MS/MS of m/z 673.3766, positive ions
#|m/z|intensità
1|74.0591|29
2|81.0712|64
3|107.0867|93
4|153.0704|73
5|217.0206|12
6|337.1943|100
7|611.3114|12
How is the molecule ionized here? [2M+H]+. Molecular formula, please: C18H25FN2O3. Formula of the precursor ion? C36H51F2N4O6+. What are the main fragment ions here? 81.0712 C6H9+; 74.0591 C3H8NO+. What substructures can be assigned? methoxy; urea; benzene ring; aryl fluoride. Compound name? 1-(2-cyclopropyloxan-4-yl)-3-[1-(4-fluoro-3-methoxyphenyl)ethyl]urea. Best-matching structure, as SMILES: COc1cc(C(C)NC(=O)NC2CCOC(C3CC3)C2)ccc1F. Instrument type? Bruker timsTOF Pro 2. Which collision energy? 60 eV. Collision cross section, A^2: 267.0.
